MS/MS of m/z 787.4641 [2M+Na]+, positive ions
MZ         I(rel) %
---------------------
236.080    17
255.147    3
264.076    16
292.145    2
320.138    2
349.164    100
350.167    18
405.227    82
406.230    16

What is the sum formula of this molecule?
C22H30N4O2
What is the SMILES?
CC(C)(C)n1nccc1C(=O)NC(Cc1ccccc1)C(=O)N1CCCCC1
Which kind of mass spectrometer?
Bruker timsTOF Pro 2
Which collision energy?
60 eV
CCS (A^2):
283.0
